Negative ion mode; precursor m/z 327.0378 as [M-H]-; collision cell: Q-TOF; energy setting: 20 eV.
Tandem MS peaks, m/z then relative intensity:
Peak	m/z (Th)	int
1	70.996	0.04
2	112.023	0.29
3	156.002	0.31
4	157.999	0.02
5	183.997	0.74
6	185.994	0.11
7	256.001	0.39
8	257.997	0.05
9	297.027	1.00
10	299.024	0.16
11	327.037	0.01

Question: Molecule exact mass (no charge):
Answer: 328.0449
Question: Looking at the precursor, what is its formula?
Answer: C14H13ClFN2O2S-
Question: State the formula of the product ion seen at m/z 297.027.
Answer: C13H11ClFN2OS-
Question: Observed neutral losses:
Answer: CH2O (formaldehyde) to 297.027
Question: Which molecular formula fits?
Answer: C14H14ClFN2O2S
Question: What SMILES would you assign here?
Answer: Cc1nc(C)c(C(=O)NC(CO)c2ccc(Cl)c(F)c2)s1
